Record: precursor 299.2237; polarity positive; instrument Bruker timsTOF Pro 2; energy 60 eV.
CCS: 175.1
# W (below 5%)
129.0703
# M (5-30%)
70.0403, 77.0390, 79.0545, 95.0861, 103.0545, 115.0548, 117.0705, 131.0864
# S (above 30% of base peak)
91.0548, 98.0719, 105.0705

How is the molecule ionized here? [M+H]+. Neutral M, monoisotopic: 298.2157. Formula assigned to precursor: C18H27N4+. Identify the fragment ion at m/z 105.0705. C8H9+. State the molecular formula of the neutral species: C18H26N4. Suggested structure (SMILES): CCn1cnnc1CNC1CCC(C)(c2ccccc2)CC1. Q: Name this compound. N-[(4-ethyl-4H-1,2,4-triazol-3-yl)methyl]-4-methyl-4-phenylcyclohexan-1-amine.
